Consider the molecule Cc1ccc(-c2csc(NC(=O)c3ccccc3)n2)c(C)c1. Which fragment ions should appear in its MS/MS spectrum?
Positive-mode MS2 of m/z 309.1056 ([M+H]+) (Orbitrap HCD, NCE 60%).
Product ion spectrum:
105.0333 999
95.0489 338
77.0384 126
130.0776 25
53.0385 24
